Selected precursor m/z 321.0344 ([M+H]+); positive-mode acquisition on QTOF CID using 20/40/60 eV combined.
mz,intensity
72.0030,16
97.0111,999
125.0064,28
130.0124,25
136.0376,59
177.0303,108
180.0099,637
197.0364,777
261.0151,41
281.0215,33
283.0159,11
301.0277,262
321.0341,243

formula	C12H11F3N2OS2
smiles	Cc1csc(C(NC(=O)Cc2cccs2)C(F)(F)F)n1
